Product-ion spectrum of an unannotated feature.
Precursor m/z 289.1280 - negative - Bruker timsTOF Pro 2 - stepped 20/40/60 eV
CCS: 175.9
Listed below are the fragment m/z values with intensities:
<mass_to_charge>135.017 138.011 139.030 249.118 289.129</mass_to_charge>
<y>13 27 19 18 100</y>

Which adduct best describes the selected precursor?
[M-H]-
Best-fit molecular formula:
C12H17F3N4O
Inferred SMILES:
Cn1nccc1C(=O)NCC1CCN(CC(F)(F)F)C1
Which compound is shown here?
1-methyl-N-{[1-(2,2,2-trifluoroethyl)pyrrolidin-3-yl]methyl}-1H-pyrazole-5-carboxamide
